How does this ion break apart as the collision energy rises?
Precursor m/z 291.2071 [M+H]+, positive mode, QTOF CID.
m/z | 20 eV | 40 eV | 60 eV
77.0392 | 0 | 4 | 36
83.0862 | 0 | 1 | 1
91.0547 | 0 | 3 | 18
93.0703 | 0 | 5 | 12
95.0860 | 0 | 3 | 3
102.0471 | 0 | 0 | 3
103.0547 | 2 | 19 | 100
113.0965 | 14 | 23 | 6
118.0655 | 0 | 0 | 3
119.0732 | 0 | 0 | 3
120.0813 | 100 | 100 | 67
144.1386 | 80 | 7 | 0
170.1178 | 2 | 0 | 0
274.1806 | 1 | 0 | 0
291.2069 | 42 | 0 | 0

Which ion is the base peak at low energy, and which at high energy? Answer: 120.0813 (C8H10N+) and 103.0547 (C8H7+), respectively.
Question: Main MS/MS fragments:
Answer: 144.1386 C8H18NO+, 120.0813 C8H10N+, 113.0965 C7H13O+, 103.0547 C8H7+, 93.0703 C7H9+, 91.0547 C7H7+, 77.0392 C6H5+
Question: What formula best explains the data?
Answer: C17H26N2O2
Question: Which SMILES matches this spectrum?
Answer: CN(CCC1CCOCC1)C(=O)C(N)Cc1ccccc1
